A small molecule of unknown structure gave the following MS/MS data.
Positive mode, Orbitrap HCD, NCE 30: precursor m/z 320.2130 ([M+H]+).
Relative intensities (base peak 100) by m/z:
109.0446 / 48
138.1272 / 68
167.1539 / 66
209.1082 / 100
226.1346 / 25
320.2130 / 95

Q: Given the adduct [M+H]+, what is the neutral mass? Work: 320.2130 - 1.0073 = 319.2057 Da.
With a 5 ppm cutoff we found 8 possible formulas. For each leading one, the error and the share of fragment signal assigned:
C18H26FN3O -0.8 ppm, 100%
C21H25N3 +2.7 ppm, 44%
C20H30ClN -3.0 ppm, 63%
C11H23F2N9 +4.0 ppm, 59%
C15H27F2N3O2 -4.4 ppm, 44%
C20H30ClN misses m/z 167.1539; C18H26FN3O gets it as C10H19N2+.
C18H26FN3O (-0.8 ppm, RDBE 7) gives the best fit to the product ions.
Working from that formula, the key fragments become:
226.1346 C11H17FN3O+, loss of C7H10
209.1082 C11H14FN2O+, loss of C7H13N
167.1539 C10H19N2+, loss of C8H8FNO
138.1272 C9H16N+, loss of C9H11FN2O
109.0446 C7H6F+, loss of C11H21N3O; fluorobenzyl
Annotation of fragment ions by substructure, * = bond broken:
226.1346 *NCCN(*)CC(=O)NCc1ccc(F)cc1
209.1082 *CCN(*)CC(=O)NCc1ccc(F)cc1
167.1539 *CN1CCNCC12CCCCC2
138.1272 *CCNCC1(*)CCCCC1
Answer: C18H26FN3O, C(=O)(CN1CCNCC12CCCCC2)NCc1ccc(F)cc1
